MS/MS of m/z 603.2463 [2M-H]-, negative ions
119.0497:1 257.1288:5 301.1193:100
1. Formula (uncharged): C16H18N2O4
2. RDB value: 9
3. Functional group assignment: carboxylic acid; amide; methoxy; nitrile; benzene ring
4. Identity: 5-{[(1-cyanocyclopentyl)formamido]methyl}-2-methoxybenzoic acid
5. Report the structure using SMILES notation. C1CCC(C#N)(C(=O)NCc2ccc(OC)c(C(=O)O)c2)C1
6. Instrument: Bruker timsTOF Pro 2
7. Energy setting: 20 eV
8. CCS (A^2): 235.5
